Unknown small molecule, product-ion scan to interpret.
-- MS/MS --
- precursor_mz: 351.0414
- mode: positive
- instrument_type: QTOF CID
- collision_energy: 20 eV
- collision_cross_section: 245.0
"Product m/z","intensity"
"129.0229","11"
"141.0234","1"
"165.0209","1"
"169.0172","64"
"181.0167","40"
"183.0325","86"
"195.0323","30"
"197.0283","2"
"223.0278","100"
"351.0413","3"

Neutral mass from [M+H]+: 351.0414 - 1.0073 = 350.0341 Da.
The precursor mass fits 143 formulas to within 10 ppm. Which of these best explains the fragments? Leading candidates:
C9H18O10S2 0.0 ppm, 100%
C18H7FN2O5 +0.6 ppm, 100%
C9H9F3N8S2 -0.7 ppm, 100%
C15H12Cl2N4O2 +1.1 ppm, 100%
Fragments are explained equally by C15H12Cl2N4O2 and C9H18O10S2; identified formula C15H12Cl2N4O2 (+1.1 ppm, RDBE 11).
Explained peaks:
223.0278 C10H8ClN2O2+, loss of C5H5ClN2
195.0323 C9H8ClN2O+, loss of C6H5ClN2O
183.0325 C8H8ClN2O+, loss of C7H5ClN2O
181.0167 C8H6ClN2O+, loss of C7H7ClN2O
169.0172 C7H6ClN2O+, loss of C8H7ClN2O
129.0229 C5H6ClN2+, loss of C10H7ClN2O2
Conclusion: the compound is O=C(Nc1ncccc1Cl)C1CC1C(=O)Nc1ncccc1Cl, formula C15H12Cl2N4O2.
